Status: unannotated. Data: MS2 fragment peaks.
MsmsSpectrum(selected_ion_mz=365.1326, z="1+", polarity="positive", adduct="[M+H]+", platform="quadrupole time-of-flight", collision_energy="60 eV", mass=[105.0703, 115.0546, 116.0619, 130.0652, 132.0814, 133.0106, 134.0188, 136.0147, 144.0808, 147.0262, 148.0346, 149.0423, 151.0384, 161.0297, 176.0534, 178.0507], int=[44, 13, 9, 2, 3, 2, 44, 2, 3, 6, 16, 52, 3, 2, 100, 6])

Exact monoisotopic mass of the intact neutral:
364.1245
Which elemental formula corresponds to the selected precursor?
C21H21N2O2S+
m/z 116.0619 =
C9H8+
What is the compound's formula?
C21H20N2O2S
Substructures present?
amide; benzene ring; thiazole
SMILES:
Cc1ccc(-c2csc(=O)n2CC(=O)N2CCCc3ccccc32)cc1
